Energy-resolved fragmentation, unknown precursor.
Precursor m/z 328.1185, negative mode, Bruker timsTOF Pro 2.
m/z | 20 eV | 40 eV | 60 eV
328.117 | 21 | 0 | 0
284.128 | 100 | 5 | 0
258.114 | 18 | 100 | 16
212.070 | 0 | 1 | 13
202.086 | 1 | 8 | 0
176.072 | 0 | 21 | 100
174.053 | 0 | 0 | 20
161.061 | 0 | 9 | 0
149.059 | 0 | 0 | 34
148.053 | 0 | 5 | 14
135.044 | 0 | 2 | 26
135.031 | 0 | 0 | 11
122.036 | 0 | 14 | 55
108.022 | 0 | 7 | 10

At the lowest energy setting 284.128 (C17H18NO3-) is the base peak; at the highest, 176.072 (C10H10NO2-) is.
Which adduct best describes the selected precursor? [M-H]-. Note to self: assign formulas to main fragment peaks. 284.128 C17H18NO3-; 258.114 C15H16NO3-; 212.070 C13H10NO2-; 176.072 C10H10NO2-; 149.059 C9H9O2-; 148.053 C9H8O2-; 135.044 C8H7O2-; 122.036 C7H6O2-. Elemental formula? C18H19NO5. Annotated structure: O=C(O)c1occc1CN1CCCC1c1cccc2c1OCCO2.
